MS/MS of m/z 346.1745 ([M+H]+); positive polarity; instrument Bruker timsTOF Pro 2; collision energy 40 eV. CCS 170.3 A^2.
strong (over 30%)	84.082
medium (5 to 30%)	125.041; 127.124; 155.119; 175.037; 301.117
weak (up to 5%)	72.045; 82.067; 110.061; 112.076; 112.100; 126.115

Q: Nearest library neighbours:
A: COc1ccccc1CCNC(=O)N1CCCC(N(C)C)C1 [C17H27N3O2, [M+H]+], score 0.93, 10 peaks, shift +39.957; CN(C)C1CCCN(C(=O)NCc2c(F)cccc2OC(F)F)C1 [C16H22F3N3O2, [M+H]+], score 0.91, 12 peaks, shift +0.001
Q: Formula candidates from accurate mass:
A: C16H22F3N3O2 (+2.4 ppm), C18H29ClFNS (-6.1 ppm), C15H24FN3O5 (-8.0 ppm); 46 CHNOPSFCl formulas within 10 ppm
Q: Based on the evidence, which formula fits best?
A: C16H22F3N3O2
Q: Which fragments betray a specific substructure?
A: 84.082 = tetrahydropyridinium (piperidine type)
Q: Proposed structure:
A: CN(C)C1CCCN(C(=O)NCc2ccc(OC(F)F)c(F)c2)C1
